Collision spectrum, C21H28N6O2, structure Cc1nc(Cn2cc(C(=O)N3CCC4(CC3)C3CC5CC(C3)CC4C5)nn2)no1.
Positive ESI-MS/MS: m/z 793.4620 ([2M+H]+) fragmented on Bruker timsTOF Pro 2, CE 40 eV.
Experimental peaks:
m/z 397.236 <100.0%> <C21H29N6O2+> / 204.176 <14.6%> <C14H22N+> / 369.230 <3.2%> / 285.197 <2.4%> / 166.062 <2.1%>.
